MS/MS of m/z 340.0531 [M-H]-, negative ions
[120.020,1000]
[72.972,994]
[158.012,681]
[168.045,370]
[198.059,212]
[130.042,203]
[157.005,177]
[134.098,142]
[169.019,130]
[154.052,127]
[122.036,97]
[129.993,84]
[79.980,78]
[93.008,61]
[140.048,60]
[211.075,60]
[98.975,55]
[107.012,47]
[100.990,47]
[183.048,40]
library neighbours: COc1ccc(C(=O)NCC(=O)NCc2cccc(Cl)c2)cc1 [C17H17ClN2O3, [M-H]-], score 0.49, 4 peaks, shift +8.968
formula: C14H16ClN3O3S
fragments: 198.059 C9H12NO2S-; 158.012 C5H5ClN3O-; 129.993 C4H3ClN2O-; 122.036 C5H4N3O-; 120.020 C5H2N3O-
groups: sulfonamide; benzene ring; aryl chloride
name: N-(5-chloro-1-methyl-6-oxo-1,6-dihydropyridazin-4-yl)-4-propylbenzene-1-sulfonamide
smiles: CCCc1ccc(S(=O)(=O)Nc2cnn(C)c(=O)c2Cl)cc1
instrument: Bruker timsTOF Pro 2
collision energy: 60 eV
ccs: 180.1
